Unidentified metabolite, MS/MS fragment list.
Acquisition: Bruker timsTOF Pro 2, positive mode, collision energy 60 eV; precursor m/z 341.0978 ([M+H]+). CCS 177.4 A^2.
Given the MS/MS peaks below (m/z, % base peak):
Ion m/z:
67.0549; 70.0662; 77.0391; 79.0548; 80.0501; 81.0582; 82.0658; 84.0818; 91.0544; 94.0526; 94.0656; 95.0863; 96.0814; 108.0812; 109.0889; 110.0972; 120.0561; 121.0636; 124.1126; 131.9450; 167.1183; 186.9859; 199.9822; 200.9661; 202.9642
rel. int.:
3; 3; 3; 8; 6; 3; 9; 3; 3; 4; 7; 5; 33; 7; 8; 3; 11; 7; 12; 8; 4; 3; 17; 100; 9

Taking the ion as [M+H]+, the neutral mass is 341.0978 - 1.0073 = 340.0905 Da.
The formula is C14H21BrN4O (+1.9 ppm, RDBE 6).
Top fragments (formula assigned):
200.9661 C6H6BrN2O+, loss of C8H16N2
199.9822 C6H7BrN3+, loss of C8H15NO
124.1126 C8H14N+, loss of C6H8BrN3O
120.0561 C6H6N3+, loss of C8H16BrNO
109.0889 C7H11N+, loss of C7H11BrN3O
96.0814 C6H10N+, loss of C8H12BrN3O
94.0656 C6H8N+, loss of C8H14BrN3O
82.0658 C5H8N+, loss of C9H14BrN3O
79.0548 C6H7+, loss of C8H15BrN4O
Fragment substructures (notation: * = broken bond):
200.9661 *C(=O)c1nn(C)c(C)c1Br
124.1126 *C1(C)CN2CCC1CC2
109.0889 *C1(*)CN2CCC1CC2
96.0814 *CN1CCC(*)CC1
Output: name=4-bromo-1,5-dimethyl-N-{3-methyl-1-azabicyclo[2.2.2]octan-3-yl}-1H-pyrazole-3-carboxamide; formula=C14H21BrN4O; smiles=Cc1c(Br)c(C(=O)NC2(C)CN3CCC2CC3)nn1C
